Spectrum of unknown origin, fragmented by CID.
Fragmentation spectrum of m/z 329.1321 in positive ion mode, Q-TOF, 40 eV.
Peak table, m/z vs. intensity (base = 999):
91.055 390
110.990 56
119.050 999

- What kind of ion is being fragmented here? [M+H]+
- What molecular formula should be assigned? C18H20N2O2S
- Which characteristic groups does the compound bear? amide; benzene ring; piperidine; thiophene
- Any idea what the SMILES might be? Cc1ccc(C(=O)N2CCC(NC(=O)c3ccsc3)CC2)cc1
